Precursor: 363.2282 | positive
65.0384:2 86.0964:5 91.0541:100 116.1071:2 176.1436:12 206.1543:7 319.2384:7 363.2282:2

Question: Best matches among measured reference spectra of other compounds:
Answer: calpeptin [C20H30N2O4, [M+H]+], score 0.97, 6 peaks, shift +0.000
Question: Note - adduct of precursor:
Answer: [M+H]+
Question: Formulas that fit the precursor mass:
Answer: C13H30N8O2S (-0.9 ppm), C20H30N2O4 (+1.0 ppm), C15H30F4N2O3 (+4.6 ppm); 16 CHNOPSFCl formulas within 5 ppm
Question: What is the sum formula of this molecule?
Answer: C20H30N2O4
Question: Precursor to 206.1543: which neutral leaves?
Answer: C7H11NO3
Question: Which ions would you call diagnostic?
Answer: 91.0541 = benzyl/tropylium, 86.0964 = leucine/isoleucine immonium
Question: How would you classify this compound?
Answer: Amino acids, peptides, and analogues
Question: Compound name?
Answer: Z-Ile-Leu-aldehyde
Question: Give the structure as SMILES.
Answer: CCC(C)C(NC(=O)OCc1ccccc1)C(=O)NC(C=O)CC(C)C
Question: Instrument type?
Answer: Orbitrap ID-X
Question: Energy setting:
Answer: stepped or merged NCE 15/20/60
